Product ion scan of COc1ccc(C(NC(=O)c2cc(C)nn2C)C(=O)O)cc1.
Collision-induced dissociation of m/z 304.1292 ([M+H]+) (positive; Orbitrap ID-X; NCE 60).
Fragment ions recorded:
[
[44.013,39]
[56.049,154]
[94.041,129]
[95.049,56]
[97.076,999]
[109.065,307]
[121.065,49]
[123.055,154]
[137.060,218]
[140.082,258]
[162.055,281]
[201.102,41]
]
